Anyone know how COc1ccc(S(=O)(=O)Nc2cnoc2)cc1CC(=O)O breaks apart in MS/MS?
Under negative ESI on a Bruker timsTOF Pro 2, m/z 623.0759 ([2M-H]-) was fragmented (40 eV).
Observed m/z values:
strong (>30%): 185.0278 267.0448
Ion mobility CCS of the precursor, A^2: 219.4
